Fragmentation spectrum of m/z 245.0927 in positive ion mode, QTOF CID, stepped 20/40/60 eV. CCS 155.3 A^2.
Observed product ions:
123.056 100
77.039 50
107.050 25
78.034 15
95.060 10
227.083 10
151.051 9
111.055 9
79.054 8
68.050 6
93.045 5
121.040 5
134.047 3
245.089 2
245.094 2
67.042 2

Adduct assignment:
[M+H]+
Monoisotopic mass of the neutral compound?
244.0848
MS2 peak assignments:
227.083 C13H11N2O2+, 151.051 C7H7N2O2+, 123.056 C6H7N2O+, 111.055 C5H7N2O+, 107.050 C7H7O+, 95.060 C5H7N2+, 78.034 C5H4N+, 77.039 C6H5+
Mass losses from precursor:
H2O (water) to 227.083
Identify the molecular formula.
C13H12N2O3
In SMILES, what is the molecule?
O=C(COc1ccccc1)Nc1cccnc1O
